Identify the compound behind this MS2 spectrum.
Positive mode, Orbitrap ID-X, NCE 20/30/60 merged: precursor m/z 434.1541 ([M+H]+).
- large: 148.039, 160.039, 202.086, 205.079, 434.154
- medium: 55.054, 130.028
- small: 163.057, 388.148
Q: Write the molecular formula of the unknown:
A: C24H23N3O3S
Q: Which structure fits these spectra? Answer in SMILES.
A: Cc1ccc(-c2nc(NC(=O)C(C(C)C)N3C(=O)c4ccccc4C3=O)sc2C)cc1
Q: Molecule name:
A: 2-(1,3-dioxo-1,3-dihydro-2H-isoindol-2-yl)-3-methyl-N-[5-methyl-4-(4-methylphenyl)-1,3-thiazol-2-yl]butanamide
